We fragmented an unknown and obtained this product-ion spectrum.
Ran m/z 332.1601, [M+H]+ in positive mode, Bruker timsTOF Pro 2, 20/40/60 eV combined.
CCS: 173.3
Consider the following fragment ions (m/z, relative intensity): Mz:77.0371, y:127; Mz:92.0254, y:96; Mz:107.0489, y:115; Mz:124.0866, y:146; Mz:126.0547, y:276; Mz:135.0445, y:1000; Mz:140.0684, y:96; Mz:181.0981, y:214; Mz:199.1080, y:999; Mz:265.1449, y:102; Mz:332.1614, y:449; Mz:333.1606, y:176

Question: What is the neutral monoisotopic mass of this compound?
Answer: 331.1532
Question: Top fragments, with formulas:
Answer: 181.0981 C9H13N2O2+; 135.0445 C8H7O2+; 126.0547 C6H8NO2+; 124.0866 C6H10N3+; 77.0371 C6H5+
Question: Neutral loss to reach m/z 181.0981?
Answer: C8H9NO2
Question: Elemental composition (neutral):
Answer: C17H21N3O4
Question: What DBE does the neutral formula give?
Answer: 9
Question: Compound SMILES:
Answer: CNC(=O)C1CC(=O)N(C2CN(C(=O)c3ccc(OC)cc3)C2)C1
